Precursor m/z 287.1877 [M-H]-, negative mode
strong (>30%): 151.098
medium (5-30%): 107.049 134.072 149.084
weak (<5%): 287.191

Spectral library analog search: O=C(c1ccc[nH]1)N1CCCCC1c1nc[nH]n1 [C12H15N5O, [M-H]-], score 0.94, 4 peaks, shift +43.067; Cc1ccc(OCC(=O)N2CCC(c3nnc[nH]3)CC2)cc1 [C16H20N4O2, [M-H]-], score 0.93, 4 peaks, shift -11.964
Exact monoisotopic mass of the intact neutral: 288.1950
Formulas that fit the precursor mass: C16H24N4O (-0.1 ppm), C16H32S2 (+1.5 ppm), C13H25FN4O2 (-4.1 ppm), C15H28O5 (+4.5 ppm), C14H29N2O2P (-5.9 ppm); 9 CHNOPSFCl formulas within 10 ppm
What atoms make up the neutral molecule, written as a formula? C16H24N4O
Report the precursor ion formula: C16H23N4O-
Major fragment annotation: 151.098 C7H11N4-; 149.084 C7H9N4-; 134.072 C7H8N3-; 107.049 C7H7O-
Give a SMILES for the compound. c1nnc(C2CCN(C(=O)C3CCC4CC4CC3)CC2)[nH]1
MS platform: Bruker timsTOF Pro 2
Collision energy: 40 eV
Collision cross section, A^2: 189.3
